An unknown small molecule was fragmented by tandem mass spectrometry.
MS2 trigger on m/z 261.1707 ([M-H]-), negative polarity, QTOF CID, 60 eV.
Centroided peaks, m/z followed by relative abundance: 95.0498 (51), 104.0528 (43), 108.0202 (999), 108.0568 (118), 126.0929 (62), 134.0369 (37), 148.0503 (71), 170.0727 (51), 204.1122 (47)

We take [M-H]-, so the intact neutral weighs 261.1707 + 1.0073 = 262.1780 Da.
Against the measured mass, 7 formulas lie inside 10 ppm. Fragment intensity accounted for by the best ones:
C7H19FN10 +0.6 ppm, 23%
C14H22N4O -5.3 ppm, 94%
C11H23FN4O2 -9.6 ppm, 13%
C7H19FN10 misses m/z 134.0369; C14H22N4O gets it as C6H4N3O-.
Fragment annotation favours C14H22N4O, with a -5.3 ppm error and RDBE of 6.
Working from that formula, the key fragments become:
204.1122 C11H14N3O-, loss of C3H7N
170.0727 C10H8N3-, loss of C4H13NO
148.0503 C7H6N3O-, loss of C7H15N
134.0369 C6H4N3O-, loss of C8H17N
108.0568 C5H6N3-, loss of C9H15NO
108.0202 C4H2N3O-, loss of C10H19N
95.0498 C6H7O-, loss of C8H14N4
Annotation: O=C(Nc1c[nH]nc1C1CCCNC1)C1CCCC1, C14H22N4O
Similar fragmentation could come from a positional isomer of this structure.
